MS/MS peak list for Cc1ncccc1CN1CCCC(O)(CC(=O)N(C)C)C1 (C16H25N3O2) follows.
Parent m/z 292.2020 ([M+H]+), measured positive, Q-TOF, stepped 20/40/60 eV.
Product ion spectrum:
big peaks (above 30% of base peak): 292.2021 / 274.1916 / 106.0656 | mid-size peaks (5-30%): 201.1392 / 187.1445 / 185.1291 / 169.1342 / 167.1183 / 108.0811 / 96.0811 / 93.0578 / 80.0493 / 79.0543 / 77.0385 | small peaks (below 5%): 229.1338 / 152.1068 / 78.0354 / 72.0444
CCS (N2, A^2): 167.9
